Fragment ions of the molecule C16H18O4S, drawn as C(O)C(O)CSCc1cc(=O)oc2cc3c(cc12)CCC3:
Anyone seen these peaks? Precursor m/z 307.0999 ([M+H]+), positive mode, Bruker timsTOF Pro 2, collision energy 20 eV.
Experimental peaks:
strong (>30%): 289.090 307.100
medium (5-30%): 171.081 185.097 199.076 200.083 203.053 231.048 233.064 243.048 245.064 271.079
weak (<5%): 187.076 201.091 243.084 259.080
